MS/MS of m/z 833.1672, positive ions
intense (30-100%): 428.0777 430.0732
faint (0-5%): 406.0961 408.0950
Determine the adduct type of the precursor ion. [2M+Na]+. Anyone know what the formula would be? C22H16ClN3O3. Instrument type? Bruker timsTOF Pro 2. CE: 20 eV. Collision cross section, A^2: 263.0.
